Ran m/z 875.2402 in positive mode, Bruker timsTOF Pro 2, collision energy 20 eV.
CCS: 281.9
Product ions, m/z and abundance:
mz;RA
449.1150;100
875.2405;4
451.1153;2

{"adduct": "[2M+Na]+", "formula": "C22H22N2O5S", "precursor_ion": "C44H44N4NaO10S2+"}
